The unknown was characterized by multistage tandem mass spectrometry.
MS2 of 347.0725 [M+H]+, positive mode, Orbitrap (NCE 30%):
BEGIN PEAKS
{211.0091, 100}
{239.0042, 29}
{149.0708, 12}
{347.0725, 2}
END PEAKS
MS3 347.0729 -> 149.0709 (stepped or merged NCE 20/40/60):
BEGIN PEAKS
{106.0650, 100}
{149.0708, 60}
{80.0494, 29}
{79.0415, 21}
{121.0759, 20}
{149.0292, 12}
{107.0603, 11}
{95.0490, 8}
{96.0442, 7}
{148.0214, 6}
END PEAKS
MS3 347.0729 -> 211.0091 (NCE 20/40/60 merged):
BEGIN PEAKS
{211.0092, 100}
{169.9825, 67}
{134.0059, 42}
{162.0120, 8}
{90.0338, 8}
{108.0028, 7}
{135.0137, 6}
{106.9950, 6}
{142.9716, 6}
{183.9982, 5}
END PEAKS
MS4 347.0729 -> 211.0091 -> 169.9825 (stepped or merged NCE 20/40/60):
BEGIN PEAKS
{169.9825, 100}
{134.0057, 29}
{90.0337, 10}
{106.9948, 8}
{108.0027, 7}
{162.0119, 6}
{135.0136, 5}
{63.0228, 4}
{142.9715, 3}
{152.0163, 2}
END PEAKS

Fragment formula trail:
C16H16ClN4OS+ -(C8H7ClN2S)-> C8H9N2O+
C16H16ClN4OS+ -(C7H8N2O)-> C9H8ClN2S+ -(C2H3N)-> C7H5ClNS+
Question: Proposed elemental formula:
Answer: C16H15ClN4OS
Question: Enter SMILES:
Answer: Clc1cccc2sc(N(C)CC(=O)NCc3ccncc3)nc12
